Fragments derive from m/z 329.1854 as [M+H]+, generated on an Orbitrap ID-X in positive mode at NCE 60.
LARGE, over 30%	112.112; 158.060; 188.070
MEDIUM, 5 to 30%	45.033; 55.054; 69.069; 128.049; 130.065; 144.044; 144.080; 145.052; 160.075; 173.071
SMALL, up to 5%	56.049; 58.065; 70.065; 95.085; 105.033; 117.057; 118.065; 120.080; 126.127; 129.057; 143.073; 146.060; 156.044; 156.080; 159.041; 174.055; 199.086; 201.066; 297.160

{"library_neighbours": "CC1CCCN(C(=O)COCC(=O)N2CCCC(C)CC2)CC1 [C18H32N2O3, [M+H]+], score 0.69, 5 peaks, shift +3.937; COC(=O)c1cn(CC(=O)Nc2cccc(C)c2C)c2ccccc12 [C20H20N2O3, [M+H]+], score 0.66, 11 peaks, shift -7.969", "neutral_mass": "328.1787", "formula": "C19H24N2O3", "rdbe": "9", "groups": "ester, amide, methoxy, benzene ring, indole, piperidine", "smiles": "COC(=O)c1cn(CC(=O)N2C(C)CCCC2C)c2ccccc12"}
